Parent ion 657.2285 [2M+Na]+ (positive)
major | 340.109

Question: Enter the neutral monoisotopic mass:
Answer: 317.1198
Question: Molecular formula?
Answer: C16H19N3O2S
Question: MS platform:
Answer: Bruker timsTOF Pro 2
Question: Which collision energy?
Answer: 40 eV
Question: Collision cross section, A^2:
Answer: 251.1
